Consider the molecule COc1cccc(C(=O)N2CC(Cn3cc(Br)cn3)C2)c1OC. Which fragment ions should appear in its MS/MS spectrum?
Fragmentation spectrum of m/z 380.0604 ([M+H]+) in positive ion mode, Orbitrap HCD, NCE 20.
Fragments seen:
165.055 44 C9H9O3+
216.997 40
234.113 3 C13H16NO3+
365.037 2 C15H16BrN3O3+
380.060 100 C16H19BrN3O3+
